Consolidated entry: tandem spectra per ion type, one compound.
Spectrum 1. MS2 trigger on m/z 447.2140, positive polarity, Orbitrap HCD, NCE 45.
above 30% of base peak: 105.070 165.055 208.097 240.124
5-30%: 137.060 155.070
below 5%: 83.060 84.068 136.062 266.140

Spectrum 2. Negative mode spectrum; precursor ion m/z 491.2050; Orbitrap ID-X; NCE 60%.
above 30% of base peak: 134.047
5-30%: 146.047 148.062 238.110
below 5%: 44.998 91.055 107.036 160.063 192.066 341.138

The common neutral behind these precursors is 446.2067 from 447.2140 as [M+H]+, 446.2068 from 491.2050 as [M+HCOO]-.
1. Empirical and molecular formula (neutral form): C24H26N6O3
2. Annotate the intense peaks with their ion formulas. from the [M+H]+ precursor, 240.124 C13H14N5+, 208.097 C11H14NO3+, 165.055 C9H9O3+, 137.060 C8H9O2+, 105.070 C8H9+
3. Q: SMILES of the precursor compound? COc1cc(OC)cc(C(=O)NCCn2ncc3c(NCCc4ccccc4)ncnc32)c1
